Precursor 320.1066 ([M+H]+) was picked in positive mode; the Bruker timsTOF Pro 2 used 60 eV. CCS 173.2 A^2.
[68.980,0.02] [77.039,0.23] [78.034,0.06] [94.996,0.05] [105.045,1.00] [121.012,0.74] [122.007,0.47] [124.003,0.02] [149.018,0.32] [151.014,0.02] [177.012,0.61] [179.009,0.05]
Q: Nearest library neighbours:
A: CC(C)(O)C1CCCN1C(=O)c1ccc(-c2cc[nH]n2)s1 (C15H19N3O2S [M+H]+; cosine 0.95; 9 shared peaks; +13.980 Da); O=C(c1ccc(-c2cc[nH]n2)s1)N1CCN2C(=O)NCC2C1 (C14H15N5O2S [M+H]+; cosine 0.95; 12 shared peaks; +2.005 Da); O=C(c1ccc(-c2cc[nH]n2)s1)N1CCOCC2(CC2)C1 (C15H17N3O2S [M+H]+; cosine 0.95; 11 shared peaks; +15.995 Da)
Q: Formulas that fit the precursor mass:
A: C15H17N3O3S (+0.8 ppm), C10H12F3N7O2 (-3.6 ppm), C16H18NO4P (+6.2 ppm), C11H19ClN5O2P (+8.9 ppm); 60 CHNOPSFCl formulas within 10 ppm
Q: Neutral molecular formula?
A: C15H17N3O3S
Q: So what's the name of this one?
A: 4-methyl-1-[5-(1H-pyrazol-3-yl)thiophene-2-carbonyl]piperidine-2-carboxylic acid
Q: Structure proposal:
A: CC1CCN(C(=O)c2ccc(-c3cc[nH]n3)s2)C(C(=O)O)C1
